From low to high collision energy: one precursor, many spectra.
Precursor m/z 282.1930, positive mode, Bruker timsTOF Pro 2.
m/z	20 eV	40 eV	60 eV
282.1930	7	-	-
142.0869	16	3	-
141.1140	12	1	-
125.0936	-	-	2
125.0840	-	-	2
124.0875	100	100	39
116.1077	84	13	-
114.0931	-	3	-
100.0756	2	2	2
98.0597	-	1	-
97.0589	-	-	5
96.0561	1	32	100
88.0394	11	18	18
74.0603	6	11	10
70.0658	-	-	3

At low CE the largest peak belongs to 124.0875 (C6H10N3+); by high CE, 96.0561 (C4H6N3+) is largest.
Q: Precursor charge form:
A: [M+H]+
Q: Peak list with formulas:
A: 142.0869 C7H12NO2+; 141.1140 C6H13N4+; 124.0875 C6H10N3+; 116.1077 C6H14NO+; 96.0561 C4H6N3+; 88.0394 C3H6NO2+; 74.0603 C3H8NO+
Q: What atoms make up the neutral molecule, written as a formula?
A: C13H23N5O2
Q: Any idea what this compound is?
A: 3-cyclobutyl-1-[(2-ethyl-5-methyl-2H-1,2,3-triazol-4-yl)methyl]-3-(2-hydroxyethyl)urea
Q: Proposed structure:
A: CCn1nc(C)c(CNC(=O)N(CCO)C2CCC2)n1
